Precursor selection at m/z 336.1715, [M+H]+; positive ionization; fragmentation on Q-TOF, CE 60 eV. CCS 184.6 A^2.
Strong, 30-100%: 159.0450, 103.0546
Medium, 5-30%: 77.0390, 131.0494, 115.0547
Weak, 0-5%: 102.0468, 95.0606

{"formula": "C20H21N3O2", "smiles": "Cc1c(C(=O)N2CCC(Nc3cccnc3)CC2)oc2ccccc12", "name": "N-[1-(3-methyl-1-benzofuran-2-carbonyl)piperidin-4-yl]pyridin-3-amine"}
